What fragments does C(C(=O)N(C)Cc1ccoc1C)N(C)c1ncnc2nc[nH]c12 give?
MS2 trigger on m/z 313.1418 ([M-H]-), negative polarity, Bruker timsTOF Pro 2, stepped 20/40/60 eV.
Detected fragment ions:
tall (>30%) at m/z 313.143,160.063,188.058,118.029,173.034,117.021.
medium (5-30%) at m/z 146.047,145.039,119.038,144.031,132.045.
short (<5%) at m/z 133.052.
